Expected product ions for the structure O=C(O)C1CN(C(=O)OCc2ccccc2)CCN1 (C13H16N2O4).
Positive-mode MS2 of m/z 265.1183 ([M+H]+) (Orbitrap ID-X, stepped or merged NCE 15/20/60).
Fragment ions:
major: 91.0539
moderate: 221.1284 175.1229 265.1182
minor: 65.0383 219.1128
